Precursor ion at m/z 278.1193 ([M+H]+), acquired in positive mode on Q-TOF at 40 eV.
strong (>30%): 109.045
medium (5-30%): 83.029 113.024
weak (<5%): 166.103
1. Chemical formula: C15H16FNO3
2. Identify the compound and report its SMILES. O=C(O)C1CC1C(=O)N(Cc1cccc(F)c1)C1CC1
3. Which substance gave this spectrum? 2-{cyclopropyl[(3-fluorophenyl)methyl]carbamoyl}cyclopropane-1-carboxylic acid
